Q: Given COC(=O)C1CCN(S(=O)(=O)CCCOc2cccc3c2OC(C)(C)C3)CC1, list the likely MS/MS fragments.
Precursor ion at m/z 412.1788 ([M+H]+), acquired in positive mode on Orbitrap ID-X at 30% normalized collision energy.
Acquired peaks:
135.0439:3[C8H7O2+] 144.1017:5[C7H14NO2+] 163.0752:19[C10H11O2+] 177.0909:29[C11H13O2+] 178.0531:17[C6H12NO3S+] 205.1222:27[C13H17O2+] 248.0948:100[C10H18NO4S+] 269.0841:3[C13H17O4S+]
